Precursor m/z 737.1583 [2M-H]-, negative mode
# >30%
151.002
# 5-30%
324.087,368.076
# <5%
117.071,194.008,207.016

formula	C20H16FNO3S
fragments	368.076 C20H15FNO3S-; 151.002 C8H4FS-
groups	carboxylic acid, amide, benzene ring, pyrrolidine, thiophene, aryl fluoride
smiles	O=C(O)C1CN(C(=O)c2cc3cc(F)ccc3s2)CC1c1ccccc1
instrument	Bruker timsTOF Pro 2
collision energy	60 eV
ccs	260.6
